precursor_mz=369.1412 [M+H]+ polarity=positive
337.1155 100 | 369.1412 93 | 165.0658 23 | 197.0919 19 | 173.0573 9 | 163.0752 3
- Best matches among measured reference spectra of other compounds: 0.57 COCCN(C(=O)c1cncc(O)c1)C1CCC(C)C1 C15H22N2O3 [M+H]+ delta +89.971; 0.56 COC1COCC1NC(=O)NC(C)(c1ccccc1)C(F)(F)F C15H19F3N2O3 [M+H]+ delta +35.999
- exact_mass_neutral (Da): 368.1348
- What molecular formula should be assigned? C18H19F3N2O3
- Output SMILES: COCCn1cc(C(=O)NC(C)c2cccc(C(F)(F)F)c2)ccc1=O
- Which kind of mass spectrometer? Orbitrap ID-X
- Which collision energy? NCE 20
